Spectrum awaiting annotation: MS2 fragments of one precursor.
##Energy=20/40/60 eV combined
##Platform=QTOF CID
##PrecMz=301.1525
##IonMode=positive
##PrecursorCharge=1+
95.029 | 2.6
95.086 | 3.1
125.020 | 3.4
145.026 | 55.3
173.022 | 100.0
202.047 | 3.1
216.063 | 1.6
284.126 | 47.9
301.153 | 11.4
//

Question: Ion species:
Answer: [M+H]+
Question: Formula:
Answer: C15H19F3N2O
Question: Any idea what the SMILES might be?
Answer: CC(N)C1CCN(C(=O)c2ccc(F)c(C(F)F)c2)CC1
